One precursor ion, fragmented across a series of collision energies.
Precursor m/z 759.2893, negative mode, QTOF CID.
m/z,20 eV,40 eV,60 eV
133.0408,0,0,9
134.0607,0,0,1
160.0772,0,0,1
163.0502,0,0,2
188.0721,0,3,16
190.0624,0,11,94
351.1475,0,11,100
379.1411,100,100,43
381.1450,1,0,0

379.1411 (C20H19N4O4-) is most intense at low collision energy but is overtaken by 351.1475 (C19H19N4O3-) at high collision energy.
adduct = [2M-H]-
formula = C20H20N4O4
smiles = CC1CCN(C(=O)c2ccc3c(=O)n(C)c(=O)n(C)c3n2)c2c(O)cccc21
